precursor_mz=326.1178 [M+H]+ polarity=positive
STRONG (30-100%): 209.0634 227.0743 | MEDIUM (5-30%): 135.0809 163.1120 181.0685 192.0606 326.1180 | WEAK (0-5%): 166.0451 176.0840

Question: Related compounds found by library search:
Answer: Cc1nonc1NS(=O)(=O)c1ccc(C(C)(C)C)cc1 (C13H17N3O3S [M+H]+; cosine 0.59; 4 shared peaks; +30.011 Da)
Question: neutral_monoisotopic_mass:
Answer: 325.1096
Question: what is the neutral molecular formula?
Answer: C14H19N3O4S
Question: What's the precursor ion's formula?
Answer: C14H20N3O4S+
Question: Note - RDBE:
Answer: 7
Question: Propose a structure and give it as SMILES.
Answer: COc1cc(C(C)C)c(S(=O)(=O)Nc2nnc(C)o2)cc1C
Question: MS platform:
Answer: Bruker timsTOF Pro 2
Question: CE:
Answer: 20 eV
Question: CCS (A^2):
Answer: 176.9
